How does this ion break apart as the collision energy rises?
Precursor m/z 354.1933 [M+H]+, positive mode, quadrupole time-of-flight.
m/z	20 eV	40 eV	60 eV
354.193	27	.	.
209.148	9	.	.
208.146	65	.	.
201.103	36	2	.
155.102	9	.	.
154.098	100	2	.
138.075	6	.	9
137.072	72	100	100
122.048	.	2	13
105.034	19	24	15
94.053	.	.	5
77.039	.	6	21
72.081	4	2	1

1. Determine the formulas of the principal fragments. 105.034 C7H5O+, 77.039 C6H5+
2. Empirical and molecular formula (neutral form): C19H23N5O2
3. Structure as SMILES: CCC(C)(NC(=O)c1ccccc1)c1noc(-c2cc(C(C)C)[nH]n2)n1
4. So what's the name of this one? N-(2-{5-[5-(propan-2-yl)-1H-pyrazol-3-yl]-1,2,4-oxadiazol-3-yl}butan-2-yl)benzamide
